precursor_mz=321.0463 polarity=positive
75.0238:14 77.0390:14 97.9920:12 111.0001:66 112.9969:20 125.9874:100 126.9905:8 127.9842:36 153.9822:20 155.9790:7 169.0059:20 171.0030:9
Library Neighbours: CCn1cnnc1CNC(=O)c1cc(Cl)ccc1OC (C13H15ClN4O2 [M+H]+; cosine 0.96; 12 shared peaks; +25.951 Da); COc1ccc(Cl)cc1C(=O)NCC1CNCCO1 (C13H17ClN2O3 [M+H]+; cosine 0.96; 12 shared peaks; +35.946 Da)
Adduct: [M+H]+
Candidate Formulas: C12H16O6S2 (+0.6 ppm), C15H13ClN2O2S (+1.2 ppm), C9H17FO7S2 (-3.0 ppm), C11H12O11 (+3.3 ppm), C11H6F2N8S (-4.4 ppm); 92 CHNOPSFCl formulas within 10 ppm
Formula: C15H13ClN2O2S
Groups: amide, methoxy, nitrile, benzene ring, thiophene, aryl chloride
Smiles: COc1ccc(Cl)cc1C(=O)Nc1sc(C)c(C)c1C#N
Instrument: Bruker timsTOF Pro 2
Collision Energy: 60 eV
Ccs: 171.0
